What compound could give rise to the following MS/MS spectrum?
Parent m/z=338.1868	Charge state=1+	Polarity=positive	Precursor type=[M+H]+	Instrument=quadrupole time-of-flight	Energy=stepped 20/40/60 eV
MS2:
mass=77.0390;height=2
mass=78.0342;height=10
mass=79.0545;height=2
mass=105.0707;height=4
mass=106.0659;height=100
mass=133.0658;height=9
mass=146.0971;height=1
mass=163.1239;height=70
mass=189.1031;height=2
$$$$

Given [M+H]+, one obtains M = 338.1868 - 1.0073 = 337.1795 Da.
30 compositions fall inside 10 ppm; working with C20H23N3O2 (+1.5 ppm; RDBE 11).
What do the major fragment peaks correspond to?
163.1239 C10H15N2+, loss of C10H9NO2
133.0658 C9H9O+, loss of C11H15N3O
106.0659 C7H8N+, loss of C13H16N2O2
105.0707 C8H9+, loss of C12H15N3O2
78.0342 C5H4N+, loss of C15H20N2O2
These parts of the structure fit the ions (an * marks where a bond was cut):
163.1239 *N(C1CC1)C(C)c1ccccn1
133.0658 *C1CCc2c(O)cccc21
106.0659 *C(C)c1ccccn1
78.0342 *c1ccccn1
The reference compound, CC(c1ccccn1)N(C(=O)NC1CCc2c(O)cccc21)C1CC1, has the formula C20H23N3O2.
